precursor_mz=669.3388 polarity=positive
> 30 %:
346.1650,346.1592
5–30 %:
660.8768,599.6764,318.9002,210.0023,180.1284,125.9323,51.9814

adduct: [2M+Na]+
neutral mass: 323.1746
formula: C18H21N5O
precursor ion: C36H42N10NaO2+
instrument: Bruker timsTOF Pro 2
collision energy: 60 eV
ccs: 262.3
